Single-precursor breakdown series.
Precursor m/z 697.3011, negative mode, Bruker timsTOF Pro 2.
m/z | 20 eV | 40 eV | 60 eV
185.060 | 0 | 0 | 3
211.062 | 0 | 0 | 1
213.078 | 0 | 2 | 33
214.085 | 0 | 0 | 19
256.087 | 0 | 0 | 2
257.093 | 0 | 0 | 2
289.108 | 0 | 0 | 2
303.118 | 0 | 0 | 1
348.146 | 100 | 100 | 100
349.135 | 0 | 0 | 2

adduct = [2M-H]-
formula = C19H19N5O2
name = N-{3-[benzyl(carbamoylmethyl)amino]phenyl}-1H-imidazole-5-carboxamide
smiles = NC(=O)CN(Cc1ccccc1)c1cccc(NC(=O)c2cnc[nH]2)c1
